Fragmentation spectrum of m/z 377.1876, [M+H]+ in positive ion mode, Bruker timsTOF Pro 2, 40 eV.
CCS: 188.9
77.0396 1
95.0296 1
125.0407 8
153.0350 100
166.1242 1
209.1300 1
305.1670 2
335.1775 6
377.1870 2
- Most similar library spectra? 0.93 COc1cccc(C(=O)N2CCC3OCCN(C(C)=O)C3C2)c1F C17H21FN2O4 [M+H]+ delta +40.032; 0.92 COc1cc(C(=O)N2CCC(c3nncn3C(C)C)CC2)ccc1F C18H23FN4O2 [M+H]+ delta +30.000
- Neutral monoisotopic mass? 376.1798
- Formula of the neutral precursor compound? C20H25FN2O4
- Main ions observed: 335.1775 C18H24FN2O3+, 153.0350 C8H6FO2+, 125.0407 C7H6FO+
- 2D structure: COc1cc(C(=O)N2CCC3(CC2)CN(C(C)=O)C2COCC23)ccc1F
